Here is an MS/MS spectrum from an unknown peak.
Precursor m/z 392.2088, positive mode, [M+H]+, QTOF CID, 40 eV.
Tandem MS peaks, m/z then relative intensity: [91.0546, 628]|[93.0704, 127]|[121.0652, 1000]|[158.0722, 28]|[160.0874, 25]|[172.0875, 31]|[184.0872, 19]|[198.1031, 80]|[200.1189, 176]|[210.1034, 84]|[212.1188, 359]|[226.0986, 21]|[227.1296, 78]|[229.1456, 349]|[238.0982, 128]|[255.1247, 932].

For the [M+H]+ case the neutral comes to 392.2088 - 1.0073 = 391.2015 Da.
Mass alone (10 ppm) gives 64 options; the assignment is C22H25N5O2, error +1.8 ppm, RDBE 13.
Key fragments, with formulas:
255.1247 C14H15N4O+, loss of C8H11NO
238.0982 C14H12N3O+, loss of C8H14N2O
229.1456 C13H17N4+, loss of C9H9NO2
212.1188 C13H14N3+, loss of C9H12N2O2
210.1034 C13H12N3+, loss of C9H14N2O2
200.1189 C12H14N3+, loss of C10H12N2O2
121.0652 C8H9O+, loss of C14H17N5O
93.0704 C7H9+, loss of C15H17N5O2
91.0546 C7H7+, loss of C15H19N5O2; benzyl/tropylium
We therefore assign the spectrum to COc1ccccc1CNC(=O)N1CCCC(c2n[nH]c(-c3ccccc3)n2)C1, a compound of formula C22H25N5O2.
Spatial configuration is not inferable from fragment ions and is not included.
